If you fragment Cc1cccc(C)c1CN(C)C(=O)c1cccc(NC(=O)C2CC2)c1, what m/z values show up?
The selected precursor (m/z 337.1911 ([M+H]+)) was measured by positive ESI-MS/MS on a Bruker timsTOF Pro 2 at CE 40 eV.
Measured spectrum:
>30%: 119.0863
5-30%: 91.0551, 188.0715
<5%: 117.0703, 160.0768
Ion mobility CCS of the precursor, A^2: 186.5
